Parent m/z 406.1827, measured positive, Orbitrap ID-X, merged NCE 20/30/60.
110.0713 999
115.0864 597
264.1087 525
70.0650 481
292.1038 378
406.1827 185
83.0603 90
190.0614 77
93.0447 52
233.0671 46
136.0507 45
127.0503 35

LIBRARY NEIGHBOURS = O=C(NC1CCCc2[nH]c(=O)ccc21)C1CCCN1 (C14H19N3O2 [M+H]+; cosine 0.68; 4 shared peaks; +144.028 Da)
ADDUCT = [M+H]+
CANDIDATE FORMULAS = C17H23N7O5 (-1.6 ppm), C18H24FN7OS (+1.8 ppm), C17H29ClFN5OS (-2.7 ppm), C25H24FNO3 (+3.5 ppm), C23H26F3NS (+4.0 ppm); 55 CHNOPSFCl formulas within 5 ppm
FORMULA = C17H23N7O5
RDBE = 10
CLASS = Carboxylic acids and derivatives / Amino acids, peptides, and analogues
GROUPS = amide, imide, urea, pyrrolidine, imidazole
SMILES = CN1C(=O)CC(C(=O)NC(Cc2cnc[nH]2)C(=O)N2CCCC2C(N)=O)NC1=O
NAME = Taltirelin
